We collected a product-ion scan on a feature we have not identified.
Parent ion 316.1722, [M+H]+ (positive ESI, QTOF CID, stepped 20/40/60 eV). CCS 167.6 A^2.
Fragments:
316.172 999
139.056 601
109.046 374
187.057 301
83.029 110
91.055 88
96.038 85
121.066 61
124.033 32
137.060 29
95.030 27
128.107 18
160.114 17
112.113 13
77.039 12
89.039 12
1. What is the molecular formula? C16H23F2NO3
2. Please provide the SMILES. C1N(Cc2cc(OC)ccc2OC(F)F)CCCC1(C)CO
